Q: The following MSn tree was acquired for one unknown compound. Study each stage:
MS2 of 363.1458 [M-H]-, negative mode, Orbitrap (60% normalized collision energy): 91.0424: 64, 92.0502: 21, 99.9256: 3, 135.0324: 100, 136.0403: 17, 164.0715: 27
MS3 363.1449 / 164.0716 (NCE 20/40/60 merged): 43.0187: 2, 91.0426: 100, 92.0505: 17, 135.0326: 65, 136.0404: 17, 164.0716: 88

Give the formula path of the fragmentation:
C20H19N4O3-, minus C11H9N3O gives C9H10NO2-
Formula:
C20H20N4O3
Connectivity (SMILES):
CCOC(=O)c1ccc(NC(=O)NCc2ccc(-n3cccn3)cc2)cc1
